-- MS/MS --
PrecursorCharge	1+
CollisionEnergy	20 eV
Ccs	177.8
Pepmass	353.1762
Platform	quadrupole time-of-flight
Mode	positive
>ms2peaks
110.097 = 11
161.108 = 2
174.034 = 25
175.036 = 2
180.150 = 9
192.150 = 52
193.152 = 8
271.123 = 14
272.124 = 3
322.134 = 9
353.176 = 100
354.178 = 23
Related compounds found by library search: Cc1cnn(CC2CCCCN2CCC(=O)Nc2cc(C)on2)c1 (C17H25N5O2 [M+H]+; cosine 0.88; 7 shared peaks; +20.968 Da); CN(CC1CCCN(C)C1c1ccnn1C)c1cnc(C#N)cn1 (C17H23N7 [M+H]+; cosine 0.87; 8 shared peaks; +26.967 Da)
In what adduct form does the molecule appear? [M+H]+
What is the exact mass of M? 352.1681
Which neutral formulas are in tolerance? C15H24N6O2S (+2.2 ppm), C10H25ClN10S (+4.6 ppm), C8H24F3N8O2P (-6.4 ppm), C18H26FN2O2P (-7.6 ppm), C12H26Cl2N8 (+9.0 ppm); 55 CHNOPSFCl formulas within 10 ppm
From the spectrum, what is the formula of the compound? C15H24N6O2S
Formula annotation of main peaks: 322.134 C14H20N5O2S+; 271.123 C11H19N4O2S+; 192.150 C11H18N3+; 180.150 C10H18N3+; 110.097 C7H12N+
Annotated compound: N-methyl-N-{[(2R,3S)-1-methyl-2-(1-methyl-1H-pyrazol-5-yl)piperidin-3-yl]methyl}-1H-imidazole-4-sulfonamide
Top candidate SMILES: CN1CCCC(CN(C)S(=O)(=O)c2c[nH]cn2)C1c1ccnn1C
